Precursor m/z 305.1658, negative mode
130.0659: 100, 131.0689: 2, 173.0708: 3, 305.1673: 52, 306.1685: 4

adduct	[M-H-H2O]-
neutral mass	324.1838
candidate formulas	C20H24N2O2 (-0.4 ppm), C11H26FN6O2P (-0.8 ppm), C15H25ClN6 (+2.2 ppm), C17H25FN2O3 (-3.9 ppm), C16H20N8 (+7.9 ppm); 27 CHNOPSFCl formulas within 10 ppm
formula	C20H24N2O2
smiles	Cc1ccc(CCNC(=O)NC2c3ccccc3CC2O)c(C)c1
instrument	Bruker timsTOF Pro 2
collision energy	20 eV
ccs	185.1
